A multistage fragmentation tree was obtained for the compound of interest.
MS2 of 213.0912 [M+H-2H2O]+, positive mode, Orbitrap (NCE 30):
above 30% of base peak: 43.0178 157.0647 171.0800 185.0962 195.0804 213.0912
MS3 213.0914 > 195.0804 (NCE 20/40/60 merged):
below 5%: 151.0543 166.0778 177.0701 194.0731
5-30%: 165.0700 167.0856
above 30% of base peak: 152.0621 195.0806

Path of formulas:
C14H13O2+ -(H2O)-> C14H11O+
Formula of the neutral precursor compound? C14H16O4. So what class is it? 2-benzopyrans. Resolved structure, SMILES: CC(=O)CCCC1Cc2cccc(O)c2C(=O)O1. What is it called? 3-(4-Oxopentyl)-8-hydroxy-3,4-dihydro-1H-2-benzopyran-1-one.
